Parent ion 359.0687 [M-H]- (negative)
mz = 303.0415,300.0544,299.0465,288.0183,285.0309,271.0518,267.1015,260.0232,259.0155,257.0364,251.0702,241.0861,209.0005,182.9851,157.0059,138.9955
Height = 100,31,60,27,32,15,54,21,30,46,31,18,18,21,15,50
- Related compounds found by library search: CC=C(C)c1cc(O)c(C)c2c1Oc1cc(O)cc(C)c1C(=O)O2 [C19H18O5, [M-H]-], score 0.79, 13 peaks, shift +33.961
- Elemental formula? C19H17ClO5
- Major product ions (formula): 303.0415 C16H12ClO4-, 300.0544 C17H13ClO3-, 299.0465 C17H12ClO3-, 288.0183 C15H9ClO4-, 285.0309 C16H10ClO3-, 267.1015 C17H15O3-, 259.0155 C14H8ClO3-, 138.9955 C7H4ClO-
- Name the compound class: Phenylpropanoids and polyketides > Depsides and depsidones
- Propose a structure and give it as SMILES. CC=C(C)c1cc(O)c(C)c2c1Oc1cc(O)c(Cl)c(C)c1C(=O)O2
- Annotated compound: 2-Chlorounguinol
- Biological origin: Aspergillus unguis
- Instrument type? Orbitrap ID-X
- Collision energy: NCE 60
